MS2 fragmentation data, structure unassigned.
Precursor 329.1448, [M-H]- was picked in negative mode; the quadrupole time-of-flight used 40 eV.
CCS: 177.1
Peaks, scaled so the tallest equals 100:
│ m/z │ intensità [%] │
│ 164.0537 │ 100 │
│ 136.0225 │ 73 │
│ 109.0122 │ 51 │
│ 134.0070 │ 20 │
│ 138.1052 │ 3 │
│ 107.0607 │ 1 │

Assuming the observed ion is [M-H]-, M is 329.1448 + 1.0073 = 330.1521 Da.
Taking C17H22N4OS from the 45 candidates at 10 ppm (+2.0 ppm error, RDBE 9).
Product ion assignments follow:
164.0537 C9H10NS-, loss of C8H11N3O
138.1052 C7H12N3-, loss of C10H9NOS
136.0225 C7H6NS-, loss of C10H15N3O
134.0070 C7H4NS-, loss of C10H17N3O
109.0122 C6H5S-, loss of C11H16N4O
Product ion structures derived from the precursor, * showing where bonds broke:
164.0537 *NC1CCSc2ccccc21
138.1052 *NCCCc1cn[nH]c1C
109.0122 *Sc1ccccc1*
ID: Cc1[nH]ncc1CCCNC(=O)NC1CCSc2ccccc21  FORMULA: C17H22N4OS
